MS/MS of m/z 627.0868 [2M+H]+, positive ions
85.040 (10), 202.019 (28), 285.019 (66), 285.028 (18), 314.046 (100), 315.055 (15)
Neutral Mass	313.0385
Formula	C13H13Cl2N3O2
Fragments	285.019 C12H11Cl2N2O2+, 202.019 C9H10Cl2N+, 85.040 C3H5N2O+
Smiles	O=C1NCC(C(=O)N2CCc3c(ccc(Cl)c3Cl)C2)N1
Instrument	Bruker timsTOF Pro 2
Collision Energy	40 eV
Ccs	225.3
